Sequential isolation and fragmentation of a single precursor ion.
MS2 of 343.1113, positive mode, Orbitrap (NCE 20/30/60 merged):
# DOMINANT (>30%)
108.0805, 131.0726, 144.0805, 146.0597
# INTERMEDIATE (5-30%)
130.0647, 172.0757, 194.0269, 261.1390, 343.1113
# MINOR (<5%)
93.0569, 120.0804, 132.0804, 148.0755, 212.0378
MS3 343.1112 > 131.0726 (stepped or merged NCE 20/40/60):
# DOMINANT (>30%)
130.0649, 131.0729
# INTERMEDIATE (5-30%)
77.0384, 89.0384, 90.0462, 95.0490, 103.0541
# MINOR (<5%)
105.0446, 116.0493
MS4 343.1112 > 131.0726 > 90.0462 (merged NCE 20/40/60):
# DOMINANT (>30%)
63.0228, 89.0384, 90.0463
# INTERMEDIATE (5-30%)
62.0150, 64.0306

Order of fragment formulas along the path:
C18H19N2O3S+ -(C9H10NO3S)-> C9H9N+ -(C2H3N)-> C7H6+
Precursor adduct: [M+H]+. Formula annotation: C18H18N2O3S. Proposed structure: Cc1ccc(NC(=O)CS(=O)(=O)c2cn(C)c3ccccc23)cc1.
